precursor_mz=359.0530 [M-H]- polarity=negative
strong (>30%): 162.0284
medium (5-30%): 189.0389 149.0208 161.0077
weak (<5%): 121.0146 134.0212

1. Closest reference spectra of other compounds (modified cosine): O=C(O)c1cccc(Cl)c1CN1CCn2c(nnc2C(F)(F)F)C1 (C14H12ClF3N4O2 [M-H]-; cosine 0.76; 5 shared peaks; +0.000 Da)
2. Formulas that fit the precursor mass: C14H12ClF3N4O2 (+0.5 ppm), C16H18ClFO4S (+1.2 ppm), C7H17ClF3N4O5P (+7.1 ppm), C10H17ClN2O10 (+8.6 ppm), C14H11F3N2O6 (+9.3 ppm); 146 CHNOPSFCl formulas within 10 ppm
3. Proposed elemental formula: C14H12ClF3N4O2
4. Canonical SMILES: O=C(O)c1ccc(Cl)c(CN2CCn3c(nnc3C(F)(F)F)C2)c1
5. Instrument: Bruker timsTOF Pro 2
6. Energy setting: 60 eV
7. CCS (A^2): 183.4
